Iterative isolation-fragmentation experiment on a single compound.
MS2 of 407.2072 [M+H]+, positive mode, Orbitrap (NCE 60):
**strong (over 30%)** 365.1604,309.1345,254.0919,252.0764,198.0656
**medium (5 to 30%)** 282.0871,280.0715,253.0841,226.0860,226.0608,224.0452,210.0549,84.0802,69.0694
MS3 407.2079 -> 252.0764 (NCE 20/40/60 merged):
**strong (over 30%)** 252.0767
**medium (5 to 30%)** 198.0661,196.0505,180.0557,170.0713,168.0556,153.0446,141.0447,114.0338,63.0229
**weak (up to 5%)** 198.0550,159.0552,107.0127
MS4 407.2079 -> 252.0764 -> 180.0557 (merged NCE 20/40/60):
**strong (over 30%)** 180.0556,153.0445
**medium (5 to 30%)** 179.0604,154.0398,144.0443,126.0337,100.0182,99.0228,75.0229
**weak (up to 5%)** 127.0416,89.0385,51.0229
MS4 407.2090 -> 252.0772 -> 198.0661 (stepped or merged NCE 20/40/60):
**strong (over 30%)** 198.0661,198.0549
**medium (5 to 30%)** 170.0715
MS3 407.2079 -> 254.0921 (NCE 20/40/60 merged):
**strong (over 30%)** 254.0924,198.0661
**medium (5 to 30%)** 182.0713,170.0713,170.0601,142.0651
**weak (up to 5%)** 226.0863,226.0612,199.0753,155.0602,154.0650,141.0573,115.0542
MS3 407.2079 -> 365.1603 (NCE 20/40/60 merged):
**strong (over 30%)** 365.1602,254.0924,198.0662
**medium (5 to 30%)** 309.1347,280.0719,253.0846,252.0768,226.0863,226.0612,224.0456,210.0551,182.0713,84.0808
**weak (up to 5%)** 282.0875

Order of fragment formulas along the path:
C23H27N4O3+ -(C9H17NO)-> C14H10N3O2+ -(C3H2O)-> C11H8N3O+
C23H27N4O3+ -(C9H15NO)-> C14H12N3O2+
C23H27N4O3+ -(C3H6)-> C20H21N4O3+
FORMULA	C23H26N4O3
SMILES	CC1CCN(C(=O)c2cc(-c3ccc4c(c3)OCCO4)nc3c2cnn3C(C)C)C1
